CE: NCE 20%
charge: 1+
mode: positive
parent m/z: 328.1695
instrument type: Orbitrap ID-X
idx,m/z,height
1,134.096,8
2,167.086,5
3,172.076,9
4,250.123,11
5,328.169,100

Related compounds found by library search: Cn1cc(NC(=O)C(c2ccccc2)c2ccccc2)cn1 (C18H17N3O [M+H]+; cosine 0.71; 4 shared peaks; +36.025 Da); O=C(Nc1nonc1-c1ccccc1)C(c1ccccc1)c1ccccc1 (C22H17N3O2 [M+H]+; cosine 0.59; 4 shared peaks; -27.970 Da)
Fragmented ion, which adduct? [M+H]+
Candidate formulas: C15H22F5NO (+0.2 ppm), C23H21NO (-0.3 ppm), C15H23ClFN5 (-1.2 ppm), C15H25N3O3S (+1.7 ppm); 19 CHNOPSFCl formulas within 5 ppm
Provide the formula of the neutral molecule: C23H21NO
Tentative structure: O=C(C(c1ccccc1)c1ccccc1)N1CCCc2ccccc21
